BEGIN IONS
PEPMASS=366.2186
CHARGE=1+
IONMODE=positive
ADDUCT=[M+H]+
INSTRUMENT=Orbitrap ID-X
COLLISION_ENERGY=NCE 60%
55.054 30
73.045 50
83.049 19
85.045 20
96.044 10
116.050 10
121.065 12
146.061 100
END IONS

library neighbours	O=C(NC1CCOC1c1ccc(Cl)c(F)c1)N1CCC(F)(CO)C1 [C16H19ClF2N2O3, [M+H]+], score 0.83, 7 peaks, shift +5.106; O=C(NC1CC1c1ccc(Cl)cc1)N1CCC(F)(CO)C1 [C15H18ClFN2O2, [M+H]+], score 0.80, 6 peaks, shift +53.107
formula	C19H28FN3O3
rdbe	7
groups	alcohol, methoxy, tertiary amine, urea, benzene ring, pyrrolidine
smiles	COc1ccccc1C(CNC(=O)N1CCC(F)(CO)C1)N1CCCC1
